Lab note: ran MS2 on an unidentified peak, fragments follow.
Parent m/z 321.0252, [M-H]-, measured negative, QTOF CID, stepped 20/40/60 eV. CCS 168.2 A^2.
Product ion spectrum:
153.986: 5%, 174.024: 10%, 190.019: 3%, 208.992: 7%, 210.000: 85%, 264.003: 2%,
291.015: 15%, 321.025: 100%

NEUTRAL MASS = 322.0321
PRECURSOR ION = C15H8ClF2N2O2-
FRAGMENTS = 210.000 C9H4ClFN2O-; 208.992 C9H3ClFN2O-; 174.024 C9H3FN2O-
FORMULA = C15H9ClF2N2O2
RDBE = 11
GROUPS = benzene ring, pyrimidine, aryl fluoride, aryl chloride
SMILES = O=c1[nH]c(COc2ccc(F)cc2)nc2cc(F)c(Cl)cc12
NAME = 6-chloro-7-fluoro-2-[(4-fluorophenoxy)methyl]-3,4-dihydroquinazolin-4-one
